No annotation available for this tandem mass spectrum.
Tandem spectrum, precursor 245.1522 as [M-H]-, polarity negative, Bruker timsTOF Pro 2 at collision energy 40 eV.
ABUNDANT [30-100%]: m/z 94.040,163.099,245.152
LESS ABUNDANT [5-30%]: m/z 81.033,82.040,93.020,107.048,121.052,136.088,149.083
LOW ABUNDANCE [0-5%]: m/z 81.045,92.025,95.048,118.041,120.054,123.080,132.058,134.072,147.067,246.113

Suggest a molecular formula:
C12H18N6
Which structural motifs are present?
tertiary amine; piperidine; pyrazole
Candidate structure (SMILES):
Cn1nccc1CN1CCCCC1c1nc[nH]n1
